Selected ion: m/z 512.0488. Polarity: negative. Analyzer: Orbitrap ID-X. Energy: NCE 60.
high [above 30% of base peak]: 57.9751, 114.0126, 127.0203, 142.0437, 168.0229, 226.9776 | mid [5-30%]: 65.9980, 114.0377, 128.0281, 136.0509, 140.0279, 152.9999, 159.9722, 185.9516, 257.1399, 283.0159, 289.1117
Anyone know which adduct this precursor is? [M+Cl]-
Which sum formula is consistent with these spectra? C21H21Cl2N5O2S
SMILES: CC(NC(=O)CSc1nnc(CC(=O)Nc2ccc(Cl)c(Cl)c2)n1C)c1ccccc1
